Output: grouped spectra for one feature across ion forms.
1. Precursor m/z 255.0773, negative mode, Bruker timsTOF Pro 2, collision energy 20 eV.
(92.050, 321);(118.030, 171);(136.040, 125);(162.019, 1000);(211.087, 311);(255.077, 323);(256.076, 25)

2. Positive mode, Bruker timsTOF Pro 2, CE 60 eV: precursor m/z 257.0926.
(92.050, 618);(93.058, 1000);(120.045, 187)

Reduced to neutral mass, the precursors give 256.0846 from 255.0773 as [M-H]-, 256.0853 from 257.0926 as [M+H]+.
FORMULA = C14H12N2O3
FRAGMENTS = from the [M-H]- precursor, 211.087 C13H11N2O-; 162.019 C8H4NO3-; 136.040 C7H6NO2-; 118.030 C7H4NO-; 92.050 C6H6N-
SMILES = n1cccc(CC(=O)Nc2ccc(C(=O)O)cc2)c1
